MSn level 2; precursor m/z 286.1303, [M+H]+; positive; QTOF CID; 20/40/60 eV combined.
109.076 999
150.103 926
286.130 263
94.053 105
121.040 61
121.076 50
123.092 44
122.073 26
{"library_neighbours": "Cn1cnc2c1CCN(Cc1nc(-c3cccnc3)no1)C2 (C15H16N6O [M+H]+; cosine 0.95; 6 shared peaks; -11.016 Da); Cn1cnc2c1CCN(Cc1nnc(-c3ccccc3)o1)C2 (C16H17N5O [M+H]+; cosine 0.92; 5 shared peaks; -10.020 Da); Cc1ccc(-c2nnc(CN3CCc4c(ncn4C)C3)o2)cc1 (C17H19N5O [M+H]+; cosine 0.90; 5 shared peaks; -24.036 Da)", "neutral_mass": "285.1226", "formula": "C14H15N5O2", "precursor_ion": "C14H16N5O2+", "groups": "tertiary amine, furan, imidazole", "smiles": "Cn1cnc2c1CCN(Cc1nc(-c3ccoc3)no1)C2"}
